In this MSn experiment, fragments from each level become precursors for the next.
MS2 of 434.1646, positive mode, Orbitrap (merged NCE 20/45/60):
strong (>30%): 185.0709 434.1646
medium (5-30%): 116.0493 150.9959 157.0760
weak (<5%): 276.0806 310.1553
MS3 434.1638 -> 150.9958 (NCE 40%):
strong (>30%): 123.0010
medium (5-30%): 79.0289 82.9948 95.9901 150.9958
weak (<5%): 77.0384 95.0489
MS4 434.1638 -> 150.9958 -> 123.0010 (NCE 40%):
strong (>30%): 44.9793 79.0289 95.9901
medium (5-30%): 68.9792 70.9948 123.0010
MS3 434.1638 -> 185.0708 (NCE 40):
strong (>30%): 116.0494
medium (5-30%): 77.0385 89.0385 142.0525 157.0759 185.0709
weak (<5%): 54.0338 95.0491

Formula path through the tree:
C23H24N5O2S+ -(C17H21N3O)-> C6H3N2OS+ -(CO)-> C5H3N2S+
C23H24N5O2S+ -(C12H15N3OS)-> C11H9N2O+
ADDUCT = [M+H]+
FORMULA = C23H23N5O2S
SMILES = N1(C(=O)c2cc(-c3ccccc3)nn2C)CCCC(Cc2nc(-c3ccsc3)no2)C1
